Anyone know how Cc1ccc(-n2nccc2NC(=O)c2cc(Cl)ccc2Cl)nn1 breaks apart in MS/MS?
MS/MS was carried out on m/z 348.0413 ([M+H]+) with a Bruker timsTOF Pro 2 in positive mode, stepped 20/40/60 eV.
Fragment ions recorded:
S (30-100%): 144.9611 172.9567
M (5-30%): 108.9842 237.9937 348.0410
Collision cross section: 175.0
